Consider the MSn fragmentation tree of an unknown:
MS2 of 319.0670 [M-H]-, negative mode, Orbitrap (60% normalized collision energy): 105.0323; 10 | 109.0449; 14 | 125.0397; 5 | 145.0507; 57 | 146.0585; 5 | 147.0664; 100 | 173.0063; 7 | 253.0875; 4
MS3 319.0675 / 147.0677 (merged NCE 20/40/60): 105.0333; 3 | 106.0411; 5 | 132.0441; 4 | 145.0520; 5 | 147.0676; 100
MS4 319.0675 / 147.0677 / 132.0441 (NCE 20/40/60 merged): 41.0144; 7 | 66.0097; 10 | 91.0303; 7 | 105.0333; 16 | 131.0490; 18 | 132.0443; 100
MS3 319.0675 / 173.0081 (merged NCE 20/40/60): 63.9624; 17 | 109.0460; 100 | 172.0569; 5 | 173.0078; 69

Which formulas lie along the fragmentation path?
C14H12FN4O2S-, minus C7H5FO2S gives C7H7N4-, minus CH3 gives C6H4N4-
C14H12FN4O2S-, minus C7H6N4 gives C7H6FO2S-
Q: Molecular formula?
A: C14H13FN4O2S
Q: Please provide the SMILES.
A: Cc1nc2c(NS(=O)(=O)c3ccc(F)c(C)c3)cccn2n1
Q: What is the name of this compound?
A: 4-FLUORO-3-METHYL-N-{2-METHYL-[1,2,4]TRIAZOLO[1,5-A]PYRIDIN-8-YL}BENZENE-1-SULFONAMIDE
